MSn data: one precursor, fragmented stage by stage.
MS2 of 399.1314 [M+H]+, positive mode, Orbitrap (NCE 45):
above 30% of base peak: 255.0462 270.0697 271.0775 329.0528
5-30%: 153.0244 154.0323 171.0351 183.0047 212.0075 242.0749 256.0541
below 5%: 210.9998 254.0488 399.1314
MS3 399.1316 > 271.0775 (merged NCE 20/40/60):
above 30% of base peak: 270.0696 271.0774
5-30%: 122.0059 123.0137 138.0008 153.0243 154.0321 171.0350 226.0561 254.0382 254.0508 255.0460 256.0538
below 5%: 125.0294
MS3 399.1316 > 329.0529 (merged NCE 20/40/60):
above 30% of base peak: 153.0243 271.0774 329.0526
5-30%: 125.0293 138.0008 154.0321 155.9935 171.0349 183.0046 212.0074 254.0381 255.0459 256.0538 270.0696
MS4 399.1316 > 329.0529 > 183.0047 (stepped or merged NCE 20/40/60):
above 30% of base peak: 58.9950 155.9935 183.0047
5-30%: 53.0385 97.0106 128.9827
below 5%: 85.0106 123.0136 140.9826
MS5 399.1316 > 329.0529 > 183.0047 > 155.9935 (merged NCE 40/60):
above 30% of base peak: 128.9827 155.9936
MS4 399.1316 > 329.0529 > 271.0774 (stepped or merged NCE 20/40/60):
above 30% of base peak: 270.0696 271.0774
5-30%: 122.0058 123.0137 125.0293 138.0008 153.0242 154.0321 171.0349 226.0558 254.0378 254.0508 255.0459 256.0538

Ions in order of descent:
C20H23N4OS2+ -(C5H10)-> C15H13N4OS2+
Which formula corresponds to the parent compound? C20H22N4OS2. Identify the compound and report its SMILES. C(C)CCCSc1nnc2n(-c3ccccc3)c(=O)c3c(C)c(C)sc3n12. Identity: 2,3-dimethyl-8-(pentylsulfanyl)-5-phenylthieno[3,2-e][1,2,4]triazolo[4,3-a]pyrimidin-4(5H)-one.
